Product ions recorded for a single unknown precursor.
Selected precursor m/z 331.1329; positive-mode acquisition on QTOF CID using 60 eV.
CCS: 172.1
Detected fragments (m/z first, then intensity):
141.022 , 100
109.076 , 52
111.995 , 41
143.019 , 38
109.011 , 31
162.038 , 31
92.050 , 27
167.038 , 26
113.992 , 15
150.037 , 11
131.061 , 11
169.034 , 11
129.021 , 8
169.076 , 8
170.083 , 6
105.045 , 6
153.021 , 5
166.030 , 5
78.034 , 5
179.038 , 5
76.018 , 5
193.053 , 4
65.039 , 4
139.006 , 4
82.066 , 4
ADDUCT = [M+H]+
FORMULA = C17H19ClN4O
SMILES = Cc1ccnc(NC(=O)C2CCN(c3ncccc3Cl)CC2)c1
NAME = 1-(3-chloropyridin-2-yl)-N-(4-methylpyridin-2-yl)piperidine-4-carboxamide
